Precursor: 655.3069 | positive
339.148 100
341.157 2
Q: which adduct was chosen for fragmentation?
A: [2M+Na]+
Q: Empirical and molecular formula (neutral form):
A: C18H21FN2O2
Q: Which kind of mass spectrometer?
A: Bruker timsTOF Pro 2
Q: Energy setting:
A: 40 eV
Q: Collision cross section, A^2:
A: 247.7
